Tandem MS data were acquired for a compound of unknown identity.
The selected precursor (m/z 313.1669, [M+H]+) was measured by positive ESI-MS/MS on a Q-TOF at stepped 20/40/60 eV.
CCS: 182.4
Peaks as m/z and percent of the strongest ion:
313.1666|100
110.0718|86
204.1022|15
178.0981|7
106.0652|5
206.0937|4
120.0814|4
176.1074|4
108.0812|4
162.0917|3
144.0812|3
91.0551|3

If [M+H]+ is correct, the neutral compound is 313.1669 - 1.0073 = 312.1596 Da.
31 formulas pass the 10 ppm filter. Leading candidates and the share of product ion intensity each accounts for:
C14H21FN4O3 -0.5 ppm, 100%
C17H20N4O2 +3.2 ppm, 100%
C12H21ClN8 +5.9 ppm, 97%
C14H24N4O2S -7.6 ppm, 100%
C10H17FN10O +8.1 ppm, 97%
The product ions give C17H20N4O2 and C14H21FN4O3 the same support; formula: C17H20N4O2 (+3.2 ppm, RDBE 10).
Proposed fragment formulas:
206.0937 C10H12N3O2+, loss of C7H9N
204.1022 C12H14NO2+, loss of C5H7N3
178.0981 C9H12N3O+, loss of C8H9NO
176.1074 C11H14NO+, loss of C6H7N3O
162.0917 C10H12NO+, loss of C7H9N3O
120.0814 C8H10N+, loss of C9H11N3O2
110.0718 C5H8N3+, loss of C12H13NO2
108.0812 C7H10N+, loss of C10H11N3O2
106.0652 C7H8N+, loss of C10H13N3O2
Output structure C1(=O)CCC(C(=O)Nc2ccc(C)cc2)CN1c1cnn(C)c1, formula C17H20N4O2.
